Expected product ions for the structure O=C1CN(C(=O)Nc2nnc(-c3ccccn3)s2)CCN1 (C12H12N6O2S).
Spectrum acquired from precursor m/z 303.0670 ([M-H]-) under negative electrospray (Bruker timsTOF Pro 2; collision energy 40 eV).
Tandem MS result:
```text
(97.0396 : 41),
(99.0554 : 168),
(124.0513 : 66),
(137.0174 : 54),
(139.0622 : 23),
(167.0572 : 1000)
```
CCS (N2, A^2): 173.0
